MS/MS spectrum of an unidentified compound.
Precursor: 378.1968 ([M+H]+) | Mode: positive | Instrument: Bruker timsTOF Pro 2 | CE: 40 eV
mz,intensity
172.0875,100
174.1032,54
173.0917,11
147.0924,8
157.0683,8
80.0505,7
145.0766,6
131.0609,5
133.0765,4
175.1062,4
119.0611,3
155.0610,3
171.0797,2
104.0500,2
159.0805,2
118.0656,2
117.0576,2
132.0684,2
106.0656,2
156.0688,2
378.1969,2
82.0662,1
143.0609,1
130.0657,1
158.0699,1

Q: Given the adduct [M+H]+, what is the neutral mass? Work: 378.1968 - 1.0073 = 377.1895 Da.
Filtering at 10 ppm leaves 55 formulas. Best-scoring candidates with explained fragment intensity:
C15H28FN5O3S -0.4 ppm, 96%
C16H21F2N9 +1.9 ppm, 95%
C18H27N5O2S +2.6 ppm, 100%
Best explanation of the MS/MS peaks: C18H27N5O2S (+2.6 ppm, RDBE 8).
Reading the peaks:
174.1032 C10H12N3+, loss of C8H16N2O2S
172.0875 C10H10N3+, loss of C8H18N2O2S
147.0924 C9H11N2+, loss of C9H17N3O2S
145.0766 C9H9N2+, loss of C9H19N3O2S
133.0765 C8H9N2+, loss of C10H19N3O2S
131.0609 C8H7N2+, loss of C10H21N3O2S
119.0611 C7H7N2+, loss of C11H21N3O2S
80.0505 C5H6N+, loss of C13H22N4O2S
Q: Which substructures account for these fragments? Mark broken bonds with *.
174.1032 *Cc1cn(C)nc1-c1ccncc1
172.0875 *Cc1cn(C)nc1-c1ccncc1
80.0505 *c1ccncc1
Our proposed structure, CCN(C1CCN(Cc2cn(C)nc2-c2ccncc2)CC1)S(C)(=O)=O, matches the formula C18H27N5O2S.
